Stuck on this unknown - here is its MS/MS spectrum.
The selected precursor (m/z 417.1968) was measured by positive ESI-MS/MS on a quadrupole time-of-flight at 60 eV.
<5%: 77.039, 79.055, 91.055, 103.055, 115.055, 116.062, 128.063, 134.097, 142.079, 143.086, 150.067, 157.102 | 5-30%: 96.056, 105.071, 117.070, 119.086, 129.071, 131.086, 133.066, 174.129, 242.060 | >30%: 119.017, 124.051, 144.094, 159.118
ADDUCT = [M+H]+
NEUTRAL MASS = 416.1882
FRAGMENTS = 159.118 C12H15+, 144.094 C11H12+, 124.051 C5H6N3O+, 119.017 C4H7O2S+, 105.071 C8H9+
FORMULA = C21H28N4O3S
SMILES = Cc1cc(C)cc(C2CCN(C(=O)Nc3cc(C)nn3C3CCS(=O)(=O)C3)C2)c1
